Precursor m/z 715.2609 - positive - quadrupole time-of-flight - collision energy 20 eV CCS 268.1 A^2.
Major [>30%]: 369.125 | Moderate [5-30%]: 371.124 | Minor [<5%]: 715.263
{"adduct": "[2M+Na]+", "formula": "C18H22N2O3S", "rdbe": "9"}
